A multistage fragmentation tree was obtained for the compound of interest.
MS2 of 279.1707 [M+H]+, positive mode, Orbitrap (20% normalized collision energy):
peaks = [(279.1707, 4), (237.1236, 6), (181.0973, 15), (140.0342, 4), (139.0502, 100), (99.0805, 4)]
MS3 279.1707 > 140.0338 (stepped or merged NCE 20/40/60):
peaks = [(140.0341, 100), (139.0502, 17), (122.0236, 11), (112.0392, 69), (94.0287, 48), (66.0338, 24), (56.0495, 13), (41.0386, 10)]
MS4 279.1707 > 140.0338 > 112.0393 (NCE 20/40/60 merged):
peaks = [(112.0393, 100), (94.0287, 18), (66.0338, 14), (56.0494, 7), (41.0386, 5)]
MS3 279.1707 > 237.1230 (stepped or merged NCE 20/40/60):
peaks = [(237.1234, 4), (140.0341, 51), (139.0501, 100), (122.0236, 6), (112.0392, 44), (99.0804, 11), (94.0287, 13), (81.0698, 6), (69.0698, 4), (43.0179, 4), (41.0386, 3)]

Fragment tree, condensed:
C15H23N2O3+ -(C3H6)-> C12H17N2O3+
formula: C15H22N2O3
smiles: CC(C)Oc1cccc(C(=O)NC2(C)CCOCC2)n1
